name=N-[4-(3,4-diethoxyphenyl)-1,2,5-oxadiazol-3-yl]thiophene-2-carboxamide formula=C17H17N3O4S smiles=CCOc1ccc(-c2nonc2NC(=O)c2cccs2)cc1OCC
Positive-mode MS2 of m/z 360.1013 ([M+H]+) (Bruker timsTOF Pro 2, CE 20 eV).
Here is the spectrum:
strong (>30%): 301.0648 330.1038
medium (5-30%): 110.9906 [C5H3OS+] 191.0951 360.1015 [C17H18N3O4S+]
weak (<5%): 163.0635 221.1053 232.1086 [C12H14N3O2+] 273.0341 332.0718 [C15H14N3O4S+]
CCS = 185.8
